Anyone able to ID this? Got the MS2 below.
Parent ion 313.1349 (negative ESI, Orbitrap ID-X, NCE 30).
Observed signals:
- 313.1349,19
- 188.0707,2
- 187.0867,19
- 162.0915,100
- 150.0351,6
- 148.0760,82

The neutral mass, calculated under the [M-H]- assumption, is 313.1349 + 1.0073 = 314.1422 Da.
5 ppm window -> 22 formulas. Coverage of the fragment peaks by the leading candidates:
C8H17F3N8O2 -1.5 ppm, 97%
C11H16F2N8O +2.1 ppm, 99%
C18H19FN2O2 -2.8 ppm, 100%
C13H22N4O3S +2.9 ppm, 100%
The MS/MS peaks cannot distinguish C18H19FN2O2 from C13H22N4O3S. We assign C18H19FN2O2 (-2.8 ppm error, RDBE 10).
Observed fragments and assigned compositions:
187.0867 C11H11N2O-, loss of C7H7FO
162.0915 C10H12NO-, loss of C8H6FNO
148.0760 C9H10NO-, loss of C9H8FNO
Note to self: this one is O=C(COc1ccnc2c1CCCC2)NCc1ccccc1F, C18H19FN2O2.
